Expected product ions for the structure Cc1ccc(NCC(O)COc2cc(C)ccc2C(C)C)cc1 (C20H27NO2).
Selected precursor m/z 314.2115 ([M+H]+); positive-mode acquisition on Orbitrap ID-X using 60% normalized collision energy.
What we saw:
m/z 147.0800;7  146.0960;13  131.0725;21  130.0648;5  129.0694;2  121.0643;7  120.0803;100  119.0851;12  118.0646;4  109.0643;2  108.0804;2  107.0724;3  105.0694;11  93.0694;6  91.0538;11.
